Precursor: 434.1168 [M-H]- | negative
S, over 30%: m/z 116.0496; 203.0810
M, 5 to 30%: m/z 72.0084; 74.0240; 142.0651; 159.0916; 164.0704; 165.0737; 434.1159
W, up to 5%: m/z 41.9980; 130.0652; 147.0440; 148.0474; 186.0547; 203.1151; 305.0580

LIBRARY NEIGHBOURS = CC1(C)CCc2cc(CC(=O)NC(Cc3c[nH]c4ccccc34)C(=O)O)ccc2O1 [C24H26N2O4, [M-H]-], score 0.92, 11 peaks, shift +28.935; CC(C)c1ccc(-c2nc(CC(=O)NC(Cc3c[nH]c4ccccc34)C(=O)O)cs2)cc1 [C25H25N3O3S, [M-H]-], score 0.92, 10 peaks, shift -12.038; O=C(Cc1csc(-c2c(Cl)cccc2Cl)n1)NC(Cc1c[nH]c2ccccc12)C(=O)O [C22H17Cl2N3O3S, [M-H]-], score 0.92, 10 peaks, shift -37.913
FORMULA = C23H21N3O4S
FRAGMENTS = 203.0810 C11H11N2O2-, 159.0916 C10H11N2-, 116.0496 C8H6N-, 74.0240 C2H4NO2-, 72.0084 C2H2NO2-
DIAGNOSTIC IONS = 74.0240 = glycinate
RDBE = 15
GROUPS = carboxylic acid; amide; methoxy; benzene ring; indole; thiazole
SMILES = COc1ccc(-c2nc(CC(=O)NC(Cc3c[nH]c4ccccc34)C(=O)O)cs2)cc1
INSTRUMENT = Orbitrap ID-X
COLLISION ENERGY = merged NCE 20/30/60
